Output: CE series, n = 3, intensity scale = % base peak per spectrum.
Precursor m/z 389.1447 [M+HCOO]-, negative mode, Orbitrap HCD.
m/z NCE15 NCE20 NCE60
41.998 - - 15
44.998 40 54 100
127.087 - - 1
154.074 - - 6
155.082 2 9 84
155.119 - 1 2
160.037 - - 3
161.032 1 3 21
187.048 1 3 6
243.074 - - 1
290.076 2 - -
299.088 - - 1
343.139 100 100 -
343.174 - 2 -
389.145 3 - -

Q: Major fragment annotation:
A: 343.139 C15H18F3N4O2-, 41.998 CNO-
Q: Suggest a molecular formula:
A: C15H19F3N4O2
Q: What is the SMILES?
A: CC(C)CNC(=O)N1CCN(c2ccnc(C(F)(F)F)c2)C(=O)C1
